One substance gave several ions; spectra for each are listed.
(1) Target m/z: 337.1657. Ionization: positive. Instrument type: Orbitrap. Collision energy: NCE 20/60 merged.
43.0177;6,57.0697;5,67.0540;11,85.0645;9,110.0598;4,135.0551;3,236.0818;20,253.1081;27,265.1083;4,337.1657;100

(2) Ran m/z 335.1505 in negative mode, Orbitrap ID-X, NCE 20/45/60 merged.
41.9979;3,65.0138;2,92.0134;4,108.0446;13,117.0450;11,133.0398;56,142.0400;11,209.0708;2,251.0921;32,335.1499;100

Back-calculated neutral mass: 336.1584 from 337.1657 as [M+H]+, 336.1578 from 335.1505 as [M-H]-.
{"formula": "C19H20N4O2", "fragments": "from the [M+H]+ precursor, 253.1081 C14H13N4O+; 236.0818 C14H10N3O+; 85.0645 C5H9O+; 67.0540 C5H7+; 43.0177 C2H3O+", "smiles": "Oc1cccc(Nc2nc(NCC3CCCO3)c3ccccc3n2)c1", "name": "GNF-Pf-2034"}
